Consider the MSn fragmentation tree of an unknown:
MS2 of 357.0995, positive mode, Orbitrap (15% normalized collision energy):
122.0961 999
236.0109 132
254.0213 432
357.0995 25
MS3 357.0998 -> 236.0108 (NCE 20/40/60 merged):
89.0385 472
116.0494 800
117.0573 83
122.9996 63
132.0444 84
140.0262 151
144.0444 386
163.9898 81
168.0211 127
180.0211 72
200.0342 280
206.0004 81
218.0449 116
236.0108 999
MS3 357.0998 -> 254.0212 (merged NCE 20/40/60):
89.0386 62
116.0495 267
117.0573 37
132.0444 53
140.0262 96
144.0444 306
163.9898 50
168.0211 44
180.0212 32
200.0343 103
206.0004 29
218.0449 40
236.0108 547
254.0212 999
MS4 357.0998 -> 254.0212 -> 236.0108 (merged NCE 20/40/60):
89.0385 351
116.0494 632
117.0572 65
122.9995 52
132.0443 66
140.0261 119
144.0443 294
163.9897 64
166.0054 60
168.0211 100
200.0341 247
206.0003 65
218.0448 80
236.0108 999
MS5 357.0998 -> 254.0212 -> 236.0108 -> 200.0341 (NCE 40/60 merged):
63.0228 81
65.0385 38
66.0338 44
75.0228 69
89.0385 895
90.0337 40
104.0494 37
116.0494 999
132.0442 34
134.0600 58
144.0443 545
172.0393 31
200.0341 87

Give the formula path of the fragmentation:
C19H18ClN2O3+ -(C8H11N)-> C11H7ClNO3+
Note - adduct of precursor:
[M+H]+
Based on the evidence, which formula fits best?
C19H17ClN2O3
What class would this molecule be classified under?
Benzene and substituted derivatives / Anilides
Compound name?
Laquinimod
Propose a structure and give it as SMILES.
CCN(C(=O)c1c(O)c2c(Cl)cccc2n(C)c1=O)c1ccccc1
